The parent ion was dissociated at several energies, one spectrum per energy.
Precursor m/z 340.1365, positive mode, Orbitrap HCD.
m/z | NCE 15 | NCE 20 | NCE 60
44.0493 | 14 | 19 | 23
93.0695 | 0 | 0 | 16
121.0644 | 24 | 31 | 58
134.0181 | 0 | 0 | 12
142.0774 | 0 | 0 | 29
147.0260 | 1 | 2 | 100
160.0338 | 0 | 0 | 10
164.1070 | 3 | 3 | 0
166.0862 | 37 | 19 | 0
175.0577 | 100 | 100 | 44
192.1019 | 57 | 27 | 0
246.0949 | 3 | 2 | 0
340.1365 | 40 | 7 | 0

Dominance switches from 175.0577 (C11H11S+) to 147.0260 (C9H7S+) across the collision energy range.
ADDUCT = [M+H]+
FORMULA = C20H21NO2S
SMILES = CC(Cc1csc2ccccc12)NC(=O)C(C)Oc1ccccc1
